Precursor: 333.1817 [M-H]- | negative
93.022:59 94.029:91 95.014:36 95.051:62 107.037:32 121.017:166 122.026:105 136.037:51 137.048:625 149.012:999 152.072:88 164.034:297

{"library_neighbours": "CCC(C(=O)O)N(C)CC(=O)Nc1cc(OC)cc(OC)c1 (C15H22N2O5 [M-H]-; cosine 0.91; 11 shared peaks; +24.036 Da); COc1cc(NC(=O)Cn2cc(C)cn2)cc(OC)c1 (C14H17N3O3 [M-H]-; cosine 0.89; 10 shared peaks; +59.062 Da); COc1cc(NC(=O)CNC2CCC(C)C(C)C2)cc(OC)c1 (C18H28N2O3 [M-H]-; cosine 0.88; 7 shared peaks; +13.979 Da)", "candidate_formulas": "C18H26N2O4 (-0.8 ppm), C12H27N6O3P (+2.2 ppm), C11H23FN8O3 (+3.8 ppm), C8H25ClF2N10 (-9.1 ppm); 28 CHNOPSFCl formulas within 10 ppm", "formula": "C18H26N2O4", "smiles": "COc1cc(NC(=O)CN2CCOC3CCCCC32)cc(OC)c1", "instrument": "Bruker timsTOF Pro 2", "collision_energy": "60 eV", "ccs": "187.1"}
